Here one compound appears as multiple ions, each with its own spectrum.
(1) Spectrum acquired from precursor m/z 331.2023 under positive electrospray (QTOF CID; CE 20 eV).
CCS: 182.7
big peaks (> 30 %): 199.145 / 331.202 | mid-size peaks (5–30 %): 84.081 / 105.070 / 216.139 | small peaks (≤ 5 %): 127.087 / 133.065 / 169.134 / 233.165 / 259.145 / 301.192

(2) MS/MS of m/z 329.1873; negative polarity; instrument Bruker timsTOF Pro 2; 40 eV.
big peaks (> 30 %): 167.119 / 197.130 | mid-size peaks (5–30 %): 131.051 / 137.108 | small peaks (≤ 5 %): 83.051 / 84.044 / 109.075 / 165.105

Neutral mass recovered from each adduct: 330.1950 from 331.2023 as [M+H]+; 330.1946 from 329.1873 as [M-H]-.
Question: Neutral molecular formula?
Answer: C19H26N2O3
Question: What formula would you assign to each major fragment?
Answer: from the [M+H]+ precursor, 301.192 C18H25N2O2+; 216.139 C14H18NO+; 199.145 C10H19N2O2+; 105.070 C8H9+; 84.081 C5H10N+
Question: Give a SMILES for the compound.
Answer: O1CC(C)(C(=O)NC2CCN(C(=O)CCc3ccccc3)CC2)C1
